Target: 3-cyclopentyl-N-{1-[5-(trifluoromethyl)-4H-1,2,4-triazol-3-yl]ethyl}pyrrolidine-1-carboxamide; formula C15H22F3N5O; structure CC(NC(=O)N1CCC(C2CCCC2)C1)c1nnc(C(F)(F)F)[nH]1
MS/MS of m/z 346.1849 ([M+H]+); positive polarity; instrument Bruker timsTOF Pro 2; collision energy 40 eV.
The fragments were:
large: 81.070 [C6H9+]	166.123 [C10H16NO+]. medium: 140.144 [C9H18N+]	95.086 [C7H11+]	123.117 [C9H15+]	100.076 [C5H10NO+]	138.128 [C9H16N+]	67.055 [C5H7+]	86.060 [C4H8NO+]	121.101 [C9H13+]	79.055 [C6H7+]	148.112 [C10H14N+]	93.070 [C7H9+]	109.102 [C8H13+]	98.061 [C5H8NO+]	124.115. small: 122.096 [C8H12N+]	123.081 [C8H11O+].
